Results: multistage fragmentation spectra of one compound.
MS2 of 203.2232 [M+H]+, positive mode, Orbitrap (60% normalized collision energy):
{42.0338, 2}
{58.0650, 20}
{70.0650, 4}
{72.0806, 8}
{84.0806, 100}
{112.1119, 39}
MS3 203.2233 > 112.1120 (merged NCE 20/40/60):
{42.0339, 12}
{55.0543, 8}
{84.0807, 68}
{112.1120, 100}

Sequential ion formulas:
C10H27N4+ -(C3H13N3)-> C7H14N+
{"formula": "C10H26N4", "smiles": "NCCCNCCCCNCCCN", "name": "spermine"}
